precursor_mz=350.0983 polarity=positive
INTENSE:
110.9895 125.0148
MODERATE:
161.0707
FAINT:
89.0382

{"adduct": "[M+H]+", "formula": "C18H20ClNO2S", "smiles": "O=C(c1ccsc1)N1CCC(COCc2ccc(Cl)cc2)CC1", "instrument": "Orbitrap ID-X", "collision_energy": "60% (normalized)"}
